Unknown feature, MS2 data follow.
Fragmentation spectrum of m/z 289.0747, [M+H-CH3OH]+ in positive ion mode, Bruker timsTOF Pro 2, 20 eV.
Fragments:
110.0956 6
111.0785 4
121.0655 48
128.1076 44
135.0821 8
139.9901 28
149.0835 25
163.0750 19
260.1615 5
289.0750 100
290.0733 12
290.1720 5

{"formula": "C16H17ClN2O3", "smiles": "COCc1ccc(C2CCCN2C(=O)c2cncc(Cl)c2)o1", "name": "3-chloro-5-{2-[5-(methoxymethyl)furan-2-yl]pyrrolidine-1-carbonyl}pyridine"}
